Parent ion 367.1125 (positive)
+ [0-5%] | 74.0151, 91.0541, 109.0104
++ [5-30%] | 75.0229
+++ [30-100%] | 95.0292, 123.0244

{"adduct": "[M+H]+", "formula": "C17H19FN2O4S", "smiles": "CN(CCO)S(=O)(=O)c1ccccc1CNC(=O)c1ccccc1F", "instrument": "Bruker timsTOF Pro 2", "collision_energy": "60 eV", "ccs": "177.1"}
